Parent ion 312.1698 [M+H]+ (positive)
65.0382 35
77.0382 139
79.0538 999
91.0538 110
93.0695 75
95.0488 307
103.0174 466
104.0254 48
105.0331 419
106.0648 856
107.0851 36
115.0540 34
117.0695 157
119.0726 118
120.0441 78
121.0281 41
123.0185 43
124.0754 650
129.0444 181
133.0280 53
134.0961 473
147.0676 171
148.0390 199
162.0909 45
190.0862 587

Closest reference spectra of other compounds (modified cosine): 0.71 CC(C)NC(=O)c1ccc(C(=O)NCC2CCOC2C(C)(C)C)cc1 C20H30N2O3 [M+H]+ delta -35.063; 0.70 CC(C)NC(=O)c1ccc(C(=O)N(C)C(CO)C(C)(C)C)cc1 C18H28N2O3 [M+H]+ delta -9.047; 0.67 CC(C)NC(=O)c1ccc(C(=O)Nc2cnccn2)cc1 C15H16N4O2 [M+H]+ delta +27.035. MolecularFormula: C18H21N3O2. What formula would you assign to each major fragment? 190.0862 C11H12NO2+; 148.0390 C8H6NO2+; 134.0961 C9H12N+; 129.0444 C8H5N2+; 106.0648 C7H8N+; 105.0331 C7H5O+; 103.0174 C7H3O+; 79.0538 C6H7+. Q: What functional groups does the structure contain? amide; benzene ring; pyridine. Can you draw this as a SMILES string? Cc1cc(C)nc(NC(=O)c2ccc(C(=O)NC(C)C)cc2)c1. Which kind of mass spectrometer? Orbitrap ID-X. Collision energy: 60% (normalized).
